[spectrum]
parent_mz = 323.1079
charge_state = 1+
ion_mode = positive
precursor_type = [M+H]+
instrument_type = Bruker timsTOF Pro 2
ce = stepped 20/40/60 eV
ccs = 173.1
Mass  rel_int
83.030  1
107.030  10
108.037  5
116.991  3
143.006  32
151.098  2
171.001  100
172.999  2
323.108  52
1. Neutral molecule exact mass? 322.0997
2. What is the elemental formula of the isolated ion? C15H17ClFN4O+
3. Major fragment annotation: 171.001 C8H5ClFO+; 143.006 C7H5ClF+; 108.037 C7H5F+; 107.030 C7H4F+
4. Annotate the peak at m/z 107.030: C7H4F+
5. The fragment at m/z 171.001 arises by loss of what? C7H12N4
6. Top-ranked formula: C15H16ClFN4O
7. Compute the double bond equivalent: 9
8. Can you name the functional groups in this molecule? amide; benzene ring; pyrrolidine; aryl fluoride; aryl chloride
9. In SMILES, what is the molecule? Cc1nc(C2CCN(C(=O)c3ccc(C)c(Cl)c3F)C2)n[nH]1
